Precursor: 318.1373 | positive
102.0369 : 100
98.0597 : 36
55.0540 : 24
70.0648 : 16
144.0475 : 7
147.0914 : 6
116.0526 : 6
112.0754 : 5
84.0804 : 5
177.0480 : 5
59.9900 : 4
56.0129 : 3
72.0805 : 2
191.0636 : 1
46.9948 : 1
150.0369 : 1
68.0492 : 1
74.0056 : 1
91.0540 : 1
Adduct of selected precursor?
[M+H]+
Neutral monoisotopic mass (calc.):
317.1310
Molecular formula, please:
C15H19N5OS
Signature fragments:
70.0648 = pyrrolinium (proline/pyrrolidine immonium)
What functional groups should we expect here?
amide, thioether, benzene ring, pyrrolidine
SMILES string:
Cc1ccc(-n2nnnc2SCC(=O)N2CCCC2)cc1C
Instrument:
Orbitrap ID-X
Energy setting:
60% (normalized)
